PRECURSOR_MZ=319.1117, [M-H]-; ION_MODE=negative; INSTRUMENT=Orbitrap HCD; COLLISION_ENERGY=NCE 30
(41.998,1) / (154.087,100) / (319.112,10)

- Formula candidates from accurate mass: C19H16F4 (+0.5 ppm), C16H20N2O3S (-1.5 ppm), C24H16O (-3.6 ppm), C11H23F3N2OS2 (-4.4 ppm), C8H19ClF2N6O3 (+4.5 ppm); 30 CHNOPSFCl formulas within 5 ppm
- State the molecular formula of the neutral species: C16H20N2O3S
- Fragmentation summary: 154.087 C8H12NO2-
- Ring/double-bond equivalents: 8
- Compound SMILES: c1(C2CC2)nc(CC(=O)NC2C3CCC(C3)C2C(=O)O)cs1
